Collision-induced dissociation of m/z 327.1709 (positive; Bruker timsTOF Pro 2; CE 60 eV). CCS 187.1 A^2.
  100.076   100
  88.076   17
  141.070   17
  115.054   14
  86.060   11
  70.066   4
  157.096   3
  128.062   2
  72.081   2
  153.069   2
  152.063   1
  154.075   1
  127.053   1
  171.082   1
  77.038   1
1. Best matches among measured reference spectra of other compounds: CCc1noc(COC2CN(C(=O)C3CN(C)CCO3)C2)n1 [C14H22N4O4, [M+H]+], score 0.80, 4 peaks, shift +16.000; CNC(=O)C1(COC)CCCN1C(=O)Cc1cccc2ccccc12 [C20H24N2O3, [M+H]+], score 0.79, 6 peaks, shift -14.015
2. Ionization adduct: [M+H]+
3. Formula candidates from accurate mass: C19H22N2O3 (+1.8 ppm), C16H26ClF3O (+3.7 ppm), C9H23FN8O2S (-3.8 ppm), C16H26N2O3S (-8.6 ppm); 38 CHNOPSFCl formulas within 10 ppm
4. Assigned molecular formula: C19H22N2O3
5. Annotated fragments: 141.070 C11H9+; 100.076 C5H10NO+; 88.076 C4H10NO+
6. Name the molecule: 1-(morpholin-4-yl)-2-{2-phenyl-4H,5H,6H,7H-furo[2,3-c]pyridin-6-yl}ethan-1-one
7. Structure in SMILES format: O=C(CN1CCc2cc(-c3ccccc3)oc2C1)N1CCOCC1
